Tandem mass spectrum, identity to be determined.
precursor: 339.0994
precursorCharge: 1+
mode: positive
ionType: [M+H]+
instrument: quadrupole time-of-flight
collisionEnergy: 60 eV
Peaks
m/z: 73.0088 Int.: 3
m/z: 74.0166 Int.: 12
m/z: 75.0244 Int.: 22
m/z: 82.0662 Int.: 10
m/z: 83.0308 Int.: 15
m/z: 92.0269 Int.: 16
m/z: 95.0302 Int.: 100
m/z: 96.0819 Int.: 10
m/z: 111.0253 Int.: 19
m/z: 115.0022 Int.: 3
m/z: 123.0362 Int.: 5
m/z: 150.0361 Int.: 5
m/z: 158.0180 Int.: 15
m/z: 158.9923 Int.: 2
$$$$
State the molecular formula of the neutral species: C13H17F3N2O3S. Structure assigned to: 1-{1-[2-(trifluoromethoxy)benzenesulfonyl]piperidin-4-yl}methanamine. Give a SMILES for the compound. NCC1CCN(S(=O)(=O)c2ccccc2OC(F)(F)F)CC1.
